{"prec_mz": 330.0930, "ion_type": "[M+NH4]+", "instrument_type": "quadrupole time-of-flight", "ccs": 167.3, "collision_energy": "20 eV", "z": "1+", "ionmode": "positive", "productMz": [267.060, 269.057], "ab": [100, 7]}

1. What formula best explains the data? C13H13FN2O4S
2. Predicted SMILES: CC1(C(=O)O)CCCN1S(=O)(=O)c1cccc(F)c1C#N
